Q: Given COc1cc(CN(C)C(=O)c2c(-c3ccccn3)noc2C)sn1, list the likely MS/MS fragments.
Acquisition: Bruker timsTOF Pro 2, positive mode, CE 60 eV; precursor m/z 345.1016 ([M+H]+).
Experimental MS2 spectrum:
S [30-100%]	78.034 [C5H4N+] 117.045 [C7H5N2+] 145.040 [C8H5N2O+]
M [5-30%]	90.034
W [0-5%]	187.051 [C10H7N2O2+]
Collision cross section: 175.8
